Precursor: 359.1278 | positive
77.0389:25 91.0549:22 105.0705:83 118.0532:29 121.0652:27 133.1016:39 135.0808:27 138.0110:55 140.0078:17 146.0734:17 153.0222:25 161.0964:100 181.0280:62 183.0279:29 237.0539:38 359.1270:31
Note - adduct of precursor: [M+H]+
Which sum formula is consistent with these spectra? C18H19ClN4O2
Any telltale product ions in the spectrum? 77.0389 = phenyl
Contained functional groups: alcohol; benzene ring; aryl chloride
Which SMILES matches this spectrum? c1ccc(Cl)cc1-c1nnn(CC(O)COc2c(C)cccc2C)n1
Which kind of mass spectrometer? Bruker timsTOF Pro 2
CE: stepped 20/40/60 eV
Collision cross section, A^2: 190.8
